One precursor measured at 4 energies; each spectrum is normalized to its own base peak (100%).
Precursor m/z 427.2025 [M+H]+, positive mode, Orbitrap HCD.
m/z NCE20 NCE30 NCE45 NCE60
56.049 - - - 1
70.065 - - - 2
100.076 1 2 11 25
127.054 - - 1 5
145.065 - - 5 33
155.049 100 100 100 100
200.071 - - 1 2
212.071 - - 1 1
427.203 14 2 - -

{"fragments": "155.049 C11H7O+, 100.076 C5H10NO+", "formula": "C27H26N2O3", "class": "Organoheterocyclic compounds > Indoles and derivatives > Naphthoylindoles", "smiles": "Cc1c(C(=O)c2cccc3ccccc23)c2cccc3c2n1C(CN1CCOCC1)CO3"}
